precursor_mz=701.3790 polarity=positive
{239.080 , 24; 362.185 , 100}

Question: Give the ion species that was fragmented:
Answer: [2M+Na]+
Question: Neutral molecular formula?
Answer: C20H25N3O2
Question: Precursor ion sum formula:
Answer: C40H50N6NaO4+
Question: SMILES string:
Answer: c1(CNC(=O)N2CC3CC=CCC3C2)cccc(N2CCCC2=O)c1
Question: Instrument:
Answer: Bruker timsTOF Pro 2
Question: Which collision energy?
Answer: 60 eV
Question: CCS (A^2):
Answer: 258.4
